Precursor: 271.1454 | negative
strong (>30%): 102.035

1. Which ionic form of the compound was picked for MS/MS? [M-H]-
2. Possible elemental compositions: C7H22FN6O2P (+0.3 ppm), C16H20N2O2 (+0.7 ppm), C9H20N8S (-1.8 ppm), C10H22F2N2O4 (-7.7 ppm); 14 CHNOPSFCl formulas within 10 ppm
3. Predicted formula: C16H20N2O2
4. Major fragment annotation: 102.035 C7H4N-
5. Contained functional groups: amide, nitrile, benzene ring
6. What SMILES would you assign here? CC(C)C1OCCC1CNC(=O)c1ccc(C#N)cc1
7. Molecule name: 4-cyano-N-{[(2R,3R)-2-(propan-2-yl)oxolan-3-yl]methyl}benzamide
8. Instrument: Bruker timsTOF Pro 2
9. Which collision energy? 40 eV
10. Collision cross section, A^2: 170.0
